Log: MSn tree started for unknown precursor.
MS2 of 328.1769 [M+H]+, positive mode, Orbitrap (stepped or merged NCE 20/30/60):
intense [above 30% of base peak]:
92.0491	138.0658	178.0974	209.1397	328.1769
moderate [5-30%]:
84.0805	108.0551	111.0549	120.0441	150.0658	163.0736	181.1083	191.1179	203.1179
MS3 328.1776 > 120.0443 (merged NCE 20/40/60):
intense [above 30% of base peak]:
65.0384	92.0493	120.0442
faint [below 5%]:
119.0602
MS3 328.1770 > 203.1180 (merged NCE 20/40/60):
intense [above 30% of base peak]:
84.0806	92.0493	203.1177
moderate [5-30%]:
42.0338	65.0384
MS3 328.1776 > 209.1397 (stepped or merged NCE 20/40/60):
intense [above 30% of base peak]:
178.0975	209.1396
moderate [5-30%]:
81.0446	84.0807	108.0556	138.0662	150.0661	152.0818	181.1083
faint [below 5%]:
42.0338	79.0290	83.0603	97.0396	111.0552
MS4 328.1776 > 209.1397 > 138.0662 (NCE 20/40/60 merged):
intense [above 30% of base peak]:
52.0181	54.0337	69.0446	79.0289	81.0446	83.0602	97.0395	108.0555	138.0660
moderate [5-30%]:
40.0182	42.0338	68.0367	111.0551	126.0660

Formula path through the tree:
C17H22N5O2+ -(C10H16N4O)-> C7H6NO+
C17H22N5O2+ -(C5H7N3O)-> C12H15N2O+
C17H22N5O2+ -(C7H5NO)-> C10H17N4O+ -(C4H9N)-> C6H8N3O+
Q: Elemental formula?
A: C17H21N5O2
Q: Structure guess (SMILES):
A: COc1nccnc1N1CCC(N(C)C(=O)Cc2cccnc2)C1
